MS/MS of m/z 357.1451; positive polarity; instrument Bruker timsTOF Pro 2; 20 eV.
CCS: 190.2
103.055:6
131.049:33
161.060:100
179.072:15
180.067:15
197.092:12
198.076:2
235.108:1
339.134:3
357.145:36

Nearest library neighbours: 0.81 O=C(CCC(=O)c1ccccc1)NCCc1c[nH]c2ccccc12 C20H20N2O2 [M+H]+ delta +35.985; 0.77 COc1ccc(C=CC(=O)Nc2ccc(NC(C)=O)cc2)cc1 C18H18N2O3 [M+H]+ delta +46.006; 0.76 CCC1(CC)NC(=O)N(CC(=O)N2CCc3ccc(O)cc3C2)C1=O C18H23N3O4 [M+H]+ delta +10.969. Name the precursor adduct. [M+H]+. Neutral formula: C19H20N2O5. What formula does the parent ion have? C19H21N2O5+. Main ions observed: 197.092 C9H13N2O3+; 180.067 C9H10NO3+; 161.060 C10H9O2+; 131.049 C9H7O+; 103.055 C8H7+. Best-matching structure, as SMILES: c1(C2CCOCC2)nc(C(=O)NC2(c3ccc4c(c3)OCO4)CC2)co1. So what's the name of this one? N-[1-(1,3-dioxaindan-5-yl)cyclopropyl]-2-(oxan-4-yl)-1,3-oxazole-4-carboxamide.
